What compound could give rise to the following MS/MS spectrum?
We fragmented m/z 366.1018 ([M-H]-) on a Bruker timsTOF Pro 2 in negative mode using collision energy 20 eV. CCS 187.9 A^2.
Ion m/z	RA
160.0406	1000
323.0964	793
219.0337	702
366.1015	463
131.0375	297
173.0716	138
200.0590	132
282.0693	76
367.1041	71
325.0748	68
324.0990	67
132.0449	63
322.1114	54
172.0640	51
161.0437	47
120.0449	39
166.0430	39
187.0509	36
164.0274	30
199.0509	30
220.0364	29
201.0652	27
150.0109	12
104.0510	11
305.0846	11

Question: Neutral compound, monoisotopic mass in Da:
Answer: 367.1088
Question: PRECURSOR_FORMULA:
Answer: C20H17ClN3O2-
Question: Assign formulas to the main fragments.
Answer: 325.0748 C18H14ClN2O2-; 322.1114 C19H17ClN3-; 173.0716 C10H9N2O-; 166.0430 C9H9ClN-; 132.0449 C8H6NO-
Question: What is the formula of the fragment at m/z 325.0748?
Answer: C18H14ClN2O2-
Question: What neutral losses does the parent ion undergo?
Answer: C2H3N (acetonitrile) to 325.0748
Question: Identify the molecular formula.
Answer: C20H18ClN3O2
Question: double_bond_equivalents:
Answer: 13
Question: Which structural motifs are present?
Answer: urea; benzene ring; aryl chloride
Question: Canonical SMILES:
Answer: Cc1noc(-c2ccccc2)c1NC(=O)N1CCc2c(Cl)cccc2C1
